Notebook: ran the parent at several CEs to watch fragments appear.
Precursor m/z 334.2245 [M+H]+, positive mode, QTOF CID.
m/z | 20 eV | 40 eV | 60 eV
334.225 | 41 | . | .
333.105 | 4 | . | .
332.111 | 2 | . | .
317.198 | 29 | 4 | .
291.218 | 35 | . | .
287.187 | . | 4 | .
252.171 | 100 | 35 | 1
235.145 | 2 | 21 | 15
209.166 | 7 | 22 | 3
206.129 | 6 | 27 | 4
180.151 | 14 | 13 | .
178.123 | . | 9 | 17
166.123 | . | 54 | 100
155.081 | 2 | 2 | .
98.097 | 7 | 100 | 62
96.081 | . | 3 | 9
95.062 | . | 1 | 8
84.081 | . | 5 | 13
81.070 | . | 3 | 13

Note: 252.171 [C13H22N3O2+] is the top peak at low CE, replaced by 166.123 [C10H16NO+] once the energy is high.
fragments	317.198 C17H25N4O2+, 291.218 C16H27N4O+, 252.171 C13H22N3O2+, 235.145 C13H19N2O2+, 209.166 C12H21N2O+, 206.129 C11H16N3O+, 180.151 C10H18N3+, 178.123 C11H16NO+
formula	C17H27N5O2
smiles	Cc1cnn(CC2CCCCN2C(=O)C2CCCN(C(N)=O)C2)c1
